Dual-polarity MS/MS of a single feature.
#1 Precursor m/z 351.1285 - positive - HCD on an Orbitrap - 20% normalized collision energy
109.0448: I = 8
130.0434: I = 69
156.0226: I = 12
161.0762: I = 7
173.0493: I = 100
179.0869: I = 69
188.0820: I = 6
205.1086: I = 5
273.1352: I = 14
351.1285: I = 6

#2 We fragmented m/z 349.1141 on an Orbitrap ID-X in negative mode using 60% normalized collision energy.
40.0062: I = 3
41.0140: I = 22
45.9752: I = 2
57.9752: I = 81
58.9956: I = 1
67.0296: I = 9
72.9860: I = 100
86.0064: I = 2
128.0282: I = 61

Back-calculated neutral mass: 350.1212 from 351.1285 as [M+H]+, 350.1214 from 349.1141 as [M-H]-.
Q: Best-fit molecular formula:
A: C16H19FN4O2S
Q: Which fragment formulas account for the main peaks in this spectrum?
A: from the [M-H]- precursor, 128.0282 C4H6N3S-; 41.0140 CHN2-
Q: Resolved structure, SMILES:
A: c1cc(C2(NC(=O)Nc3nnc(CC)s3)CCOCC2)ccc1F
